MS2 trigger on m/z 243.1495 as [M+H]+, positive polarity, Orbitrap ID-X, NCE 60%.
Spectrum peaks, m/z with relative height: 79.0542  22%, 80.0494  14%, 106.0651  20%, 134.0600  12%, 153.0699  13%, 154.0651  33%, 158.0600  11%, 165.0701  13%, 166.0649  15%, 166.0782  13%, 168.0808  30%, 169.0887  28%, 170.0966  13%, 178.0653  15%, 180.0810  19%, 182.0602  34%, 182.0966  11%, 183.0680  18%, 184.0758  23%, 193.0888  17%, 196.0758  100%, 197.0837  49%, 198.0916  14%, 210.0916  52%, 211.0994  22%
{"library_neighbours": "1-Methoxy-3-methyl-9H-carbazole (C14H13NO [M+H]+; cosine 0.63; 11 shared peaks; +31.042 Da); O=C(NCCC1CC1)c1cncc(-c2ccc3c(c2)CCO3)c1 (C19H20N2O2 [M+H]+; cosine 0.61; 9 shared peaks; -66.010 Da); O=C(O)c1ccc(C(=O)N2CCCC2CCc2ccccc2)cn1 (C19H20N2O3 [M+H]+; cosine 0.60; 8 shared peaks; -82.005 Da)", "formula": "C15H18N2O", "fragments": "210.0916 C14H12NO+, 197.0837 C13H11NO+, 196.0758 C13H10NO+", "class": "Quinolones and derivatives", "groups": "primary amine; pyridine", "smiles": "CC=C1C2C=C(C)CC1(N)c1ccc(=O)[nH]c1C2", "name": "Huperzine A", "main_family": "Lycopodiaceae"}
